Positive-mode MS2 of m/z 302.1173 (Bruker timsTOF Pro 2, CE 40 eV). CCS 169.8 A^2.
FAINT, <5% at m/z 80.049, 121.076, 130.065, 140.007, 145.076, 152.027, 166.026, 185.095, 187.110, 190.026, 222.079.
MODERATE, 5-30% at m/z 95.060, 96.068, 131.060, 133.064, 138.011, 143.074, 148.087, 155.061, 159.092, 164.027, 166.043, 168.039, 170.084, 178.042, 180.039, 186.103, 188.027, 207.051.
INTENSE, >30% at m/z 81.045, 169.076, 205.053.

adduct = [M+H]+
neutral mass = 301.1094
candidate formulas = C15H16ClN5 (+2.0 ppm), C10H24NO5PS (-4.2 ppm), C12H19F4NOS (-7.7 ppm); 44 CHNOPSFCl formulas within 10 ppm
formula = C15H16ClN5
precursor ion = C15H17ClN5+
smiles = CCc1c(NCc2cn[nH]c2)cnn1-c1ccccc1Cl
